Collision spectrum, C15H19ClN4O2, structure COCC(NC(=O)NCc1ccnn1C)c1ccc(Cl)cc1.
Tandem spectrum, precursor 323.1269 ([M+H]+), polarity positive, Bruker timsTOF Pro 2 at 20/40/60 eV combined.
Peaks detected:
#m/z	Abundance (%)	Annotation
83.0614	18	C4H7N2+
91.0550	9	C7H7+
95.0613	37	C5H7N2+
101.0394	8	C8H5+
102.0471	12	C8H6+
103.0547	7	C8H7+
105.0707	11	C8H9+
134.0734	16
137.0161	25	C8H6Cl+
138.0674	22
139.0317	9	C8H8Cl+
155.0936	21	C6H11N4O+
169.0421	100	C9H10ClO+
291.1018	3	C14H16ClN4O+
323.1276	15	C15H20ClN4O2+
Collision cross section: 177.5
